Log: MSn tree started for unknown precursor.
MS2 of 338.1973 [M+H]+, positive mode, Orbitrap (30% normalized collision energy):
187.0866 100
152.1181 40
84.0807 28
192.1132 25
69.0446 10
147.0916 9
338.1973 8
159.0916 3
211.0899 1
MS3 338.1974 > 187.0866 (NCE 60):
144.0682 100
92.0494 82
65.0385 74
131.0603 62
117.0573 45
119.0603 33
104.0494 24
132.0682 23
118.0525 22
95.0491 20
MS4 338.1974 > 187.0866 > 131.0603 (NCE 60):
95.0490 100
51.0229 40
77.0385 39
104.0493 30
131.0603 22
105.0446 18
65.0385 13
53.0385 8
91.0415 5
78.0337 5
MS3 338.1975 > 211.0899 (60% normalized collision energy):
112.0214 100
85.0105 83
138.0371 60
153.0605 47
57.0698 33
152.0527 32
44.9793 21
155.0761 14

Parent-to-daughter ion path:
C19H24N5O+ -(C8H13N3)-> C11H11N2O+ -(C3H4O)-> C8H7N2+
Provide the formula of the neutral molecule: C19H23N5O. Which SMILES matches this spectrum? c1cnc(C2CCCCN2C(=O)Cn2c(CC)nc3ccccc32)[nH]1.
